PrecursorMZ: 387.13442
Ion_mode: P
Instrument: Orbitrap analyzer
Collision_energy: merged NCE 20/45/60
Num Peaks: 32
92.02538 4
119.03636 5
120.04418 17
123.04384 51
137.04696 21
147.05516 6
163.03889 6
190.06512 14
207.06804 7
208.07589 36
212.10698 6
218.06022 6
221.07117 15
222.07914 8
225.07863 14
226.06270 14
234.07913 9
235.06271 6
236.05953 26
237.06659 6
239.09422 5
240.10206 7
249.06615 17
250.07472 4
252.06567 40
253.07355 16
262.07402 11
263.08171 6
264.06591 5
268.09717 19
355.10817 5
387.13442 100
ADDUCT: [M+H]+
CANDIDATE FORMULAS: C16H23F4O4P (+0.3 ppm), C18H21F3N2O2S (-1.1 ppm), C23H18N2O4 (+1.3 ppm), C15H19F5N2O4 (+1.7 ppm), C18H19ClN6O2 (+3.5 ppm); 70 CHNOPSFCl formulas within 5 ppm
FORMULA: C23H18N2O4
PRECURSOR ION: C23H19N2O4+
FRAGMENTS: 262.07402 C16H10N2O2+, 249.06615 C15H9N2O2+, 234.07913 C15H10N2O+, 222.07914 C14H10N2O+, 221.07117 C14H9N2O+
GROUPS: phenol, methoxy, benzene ring, pyrimidine
SMILES: COc1ccccc1-n1c(C=Cc2ccc(O)c(O)c2)nc2ccccc2c1=O
